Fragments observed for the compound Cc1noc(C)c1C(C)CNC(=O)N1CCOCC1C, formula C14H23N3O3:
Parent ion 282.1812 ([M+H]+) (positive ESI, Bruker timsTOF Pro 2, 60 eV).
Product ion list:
68.0510 (12)(C4H6N+) 70.0296 (100)(C3H4NO+) 72.0452 (37)(C3H6NO+)
77.0394 (37) 78.0359 (6)(C5H4N+) 80.0503 (77)(C5H6N+)
81.0578 (62)(C5H7N+) 82.0259 (6) 82.0660 (16)(C5H8N+)
84.0824 (28)(C5H10N+) 94.0659 (48)(C6H8N+) 95.0738 (12)(C6H9N+)
96.0700 (6)(C5H8N2+) 96.0817 (36)(C6H10N+) 102.0922 (57)(C5H12NO+)
109.0403 (6)(C5H5N2O+) 109.0773 (8)(C6H9N2+) 110.0600 (59)(C6H8NO+)
124.0763 (15)(C7H10NO+) 143.0617 (6)
Collision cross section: 165.7
